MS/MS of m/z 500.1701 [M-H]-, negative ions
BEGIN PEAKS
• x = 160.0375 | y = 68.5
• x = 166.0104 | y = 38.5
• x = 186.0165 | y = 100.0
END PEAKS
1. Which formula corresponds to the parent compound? C28H22F3N5O
2. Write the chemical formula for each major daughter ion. 166.0104 C8H2F2NO-, 160.0375 C7H5F3N-
3. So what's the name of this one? FGFR1/DDR2 inhibitor 1
4. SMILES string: Cc1ccc(C(=O)Nc2cccc(C(F)(F)F)c2)cc1-c1ccc2c(-c3cnn(C4CC4)c3)n[nH]c2c1
5. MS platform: Orbitrap ID-X
6. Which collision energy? NCE 60
